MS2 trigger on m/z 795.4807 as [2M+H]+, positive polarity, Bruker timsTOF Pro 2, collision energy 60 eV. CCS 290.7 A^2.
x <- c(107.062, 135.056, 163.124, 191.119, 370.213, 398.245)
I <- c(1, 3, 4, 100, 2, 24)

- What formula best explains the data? C23H31N3O3
- Fragmentation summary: 398.245 C23H32N3O3+; 191.119 C11H15N2O+; 163.124 C10H15N2+
- Which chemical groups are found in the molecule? amide; methoxy; benzene ring; pyrrolidine; pyrazole
- Candidate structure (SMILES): C1(c2cc(OC)cc(OC)c2)CCN(C(=O)c2cnn(CC(C)C)c2C2CC2)C1
